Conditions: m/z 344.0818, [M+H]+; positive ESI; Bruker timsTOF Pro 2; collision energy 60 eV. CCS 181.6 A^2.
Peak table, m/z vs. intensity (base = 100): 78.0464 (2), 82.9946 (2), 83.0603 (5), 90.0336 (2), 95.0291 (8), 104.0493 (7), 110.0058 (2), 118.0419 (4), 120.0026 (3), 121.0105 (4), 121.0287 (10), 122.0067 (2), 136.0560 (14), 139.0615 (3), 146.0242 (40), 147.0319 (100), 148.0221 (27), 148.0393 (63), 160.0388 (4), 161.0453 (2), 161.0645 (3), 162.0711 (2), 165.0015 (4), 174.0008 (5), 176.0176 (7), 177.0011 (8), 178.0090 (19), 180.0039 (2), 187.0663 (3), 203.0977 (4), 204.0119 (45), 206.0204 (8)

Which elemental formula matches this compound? C15H13N5O3S
SMILES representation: Cc1c(NC(=O)c2cnc(-c3ccc4c(c3)OCO4)s2)nnn1C
